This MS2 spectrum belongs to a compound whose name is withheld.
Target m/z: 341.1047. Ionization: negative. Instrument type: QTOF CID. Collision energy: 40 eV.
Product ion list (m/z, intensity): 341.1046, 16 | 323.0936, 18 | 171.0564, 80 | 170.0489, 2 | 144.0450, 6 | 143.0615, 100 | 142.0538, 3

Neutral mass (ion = [M-H]-): 341.1047 + 1.0073 = 342.1120 Da.
Within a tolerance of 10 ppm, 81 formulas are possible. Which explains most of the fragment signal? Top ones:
C12H16ClFN8O 0.0 ppm, 100%
C11H16FN8O2P +0.6 ppm, 100%
C20H14N4O2 +0.9 ppm, 97%
C10H12F2N10O2 +2.0 ppm, 100%
C12H18N6O4S +2.8 ppm, 100%
Rather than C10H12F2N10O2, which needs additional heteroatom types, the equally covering C20H14N4O2 is selected (+0.9 ppm, RDBE 16).
So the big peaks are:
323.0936 C20H11N4O-, loss of water (H2O)
171.0564 C10H7N2O-, loss of C10H6N2O
143.0615 C9H7N2-, loss of C11H6N2O2
Suggested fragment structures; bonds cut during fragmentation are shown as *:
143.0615 *Nc1cccc2cccnc12
Verdict: 6-oxo-N-(quinolin-8-yl)-1,6-dihydro-[2,2'-bipyridine]-5-carboxamide, formula C20H14N4O2, SMILES c12cccnc1c(NC(=O)c1ccc(-c3ccccn3)[nH]c1=O)ccc2.
